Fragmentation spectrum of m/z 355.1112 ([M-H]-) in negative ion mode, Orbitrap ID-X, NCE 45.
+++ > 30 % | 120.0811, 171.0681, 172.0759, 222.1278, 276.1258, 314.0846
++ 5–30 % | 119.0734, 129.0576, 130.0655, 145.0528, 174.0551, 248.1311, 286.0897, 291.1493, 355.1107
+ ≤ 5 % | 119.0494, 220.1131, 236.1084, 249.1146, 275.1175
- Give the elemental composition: C19H20N2O3S
- Which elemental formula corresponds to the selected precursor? C19H19N2O3S-
- Major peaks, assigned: 172.0759 C11H10NO-, 171.0681 C11H9NO-, 130.0655 C9H8N-, 129.0576 C9H7N-, 120.0811 C8H10N-, 119.0734 C8H9N-
- What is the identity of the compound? 4-(3,5-DIMETHYL-1,2-OXAZOL-4-YL)-N-(3,5-DIMETHYLPHENYL)BENZENE-1-SULFONAMIDE
- Report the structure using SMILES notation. Cc1cc(C)cc(NS(=O)(=O)c2ccc(-c3c(C)noc3C)cc2)c1
